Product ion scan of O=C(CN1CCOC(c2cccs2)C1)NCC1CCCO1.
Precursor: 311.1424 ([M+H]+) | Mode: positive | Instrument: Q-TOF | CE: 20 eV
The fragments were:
74.061  11
114.092  6
182.064  44
185.129  33
210.059  3
210.095  12
213.124  27
311.143  100
Collision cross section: 179.6
